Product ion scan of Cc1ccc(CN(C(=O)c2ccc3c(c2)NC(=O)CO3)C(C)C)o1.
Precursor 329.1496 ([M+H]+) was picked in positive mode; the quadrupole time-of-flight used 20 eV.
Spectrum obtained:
235.1090 -> 0.41, 176.0349 -> 0.78, 162.0667 -> 0.06, 148.0414 -> 0.03, 95.0499 -> 1.00
Ion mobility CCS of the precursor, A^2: 254.1
